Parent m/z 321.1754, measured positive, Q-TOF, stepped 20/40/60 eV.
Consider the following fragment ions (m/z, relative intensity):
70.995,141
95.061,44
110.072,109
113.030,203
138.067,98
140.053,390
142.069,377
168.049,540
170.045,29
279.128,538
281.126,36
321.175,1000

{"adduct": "[M+H]+", "neutral_mass": "320.1671", "formula": "C16H24N4OS", "smiles": "CCCc1nc(C)c(C(=O)Nc2c(C)nn(C(C)C)c2C)s1"}
